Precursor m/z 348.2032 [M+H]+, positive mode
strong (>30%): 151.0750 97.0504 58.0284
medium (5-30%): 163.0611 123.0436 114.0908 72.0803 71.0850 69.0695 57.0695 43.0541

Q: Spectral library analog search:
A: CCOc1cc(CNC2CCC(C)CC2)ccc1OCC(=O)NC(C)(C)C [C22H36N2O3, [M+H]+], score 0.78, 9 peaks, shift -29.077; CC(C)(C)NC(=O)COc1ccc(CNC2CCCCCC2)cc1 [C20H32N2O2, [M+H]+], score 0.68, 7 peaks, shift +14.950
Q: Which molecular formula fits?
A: C17H25N5O3
Q: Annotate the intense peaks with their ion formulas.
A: 151.0750 C9H11O2+, 114.0908 C6H12NO+, 97.0504 C3H5N4+, 72.0803 C4H10N+, 58.0284 C2H4NO+
Q: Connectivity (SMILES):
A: O(CC)c1cc(CNc2ncn[nH]2)ccc1OCC(=O)NC(C)(C)C
Q: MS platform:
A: Orbitrap ID-X
Q: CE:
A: NCE 60%
